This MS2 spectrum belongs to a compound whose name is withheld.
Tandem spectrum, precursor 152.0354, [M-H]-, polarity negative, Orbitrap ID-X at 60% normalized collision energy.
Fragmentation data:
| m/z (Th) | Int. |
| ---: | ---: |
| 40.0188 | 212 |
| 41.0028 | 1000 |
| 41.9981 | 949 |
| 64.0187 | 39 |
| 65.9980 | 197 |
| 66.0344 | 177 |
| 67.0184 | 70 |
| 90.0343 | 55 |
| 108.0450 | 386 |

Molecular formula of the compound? C7H7NO3. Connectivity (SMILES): Cc1cc(=O)[nH]cc1C(=O)O. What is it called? 4-methyl-6-oxo-1,6-dihydropyridine-3-carboxylic acid.
